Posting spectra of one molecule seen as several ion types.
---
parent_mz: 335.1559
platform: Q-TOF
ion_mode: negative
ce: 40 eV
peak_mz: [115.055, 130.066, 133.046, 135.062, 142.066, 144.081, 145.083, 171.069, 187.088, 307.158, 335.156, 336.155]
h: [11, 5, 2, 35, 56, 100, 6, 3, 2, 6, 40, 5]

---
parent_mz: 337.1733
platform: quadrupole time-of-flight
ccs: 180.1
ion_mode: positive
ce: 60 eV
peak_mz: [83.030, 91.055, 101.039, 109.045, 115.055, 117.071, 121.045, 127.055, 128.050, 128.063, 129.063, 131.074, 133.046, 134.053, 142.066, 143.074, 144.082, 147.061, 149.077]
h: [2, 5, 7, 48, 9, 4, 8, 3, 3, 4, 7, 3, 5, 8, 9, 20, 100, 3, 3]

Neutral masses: 336.1632 from 335.1559 as [M-H]-; 336.1660 from 337.1733 as [M+H]+.
Formula: C21H21FN2O. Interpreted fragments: from the [M-H]- precursor, 144.081 C10H10N-, 142.066 C10H8N-, 135.062 C9H8F-, 130.066 C9H8N-, 115.055 C9H7-. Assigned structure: Cc1ccc2c(CC(=O)NCC3(c4cccc(F)c4)CC3)c[nH]c2c1. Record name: N-{[1-(3-fluorophenyl)cyclopropyl]methyl}-2-(6-methyl-1H-indol-3-yl)acetamide.
